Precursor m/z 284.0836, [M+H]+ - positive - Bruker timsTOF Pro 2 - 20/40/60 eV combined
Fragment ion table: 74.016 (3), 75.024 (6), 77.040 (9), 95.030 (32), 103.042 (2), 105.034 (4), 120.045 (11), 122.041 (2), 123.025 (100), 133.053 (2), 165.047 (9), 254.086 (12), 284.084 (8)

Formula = C15H10FN3O2
Smiles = O=C(Nc1nonc1-c1ccccc1)c1ccccc1F
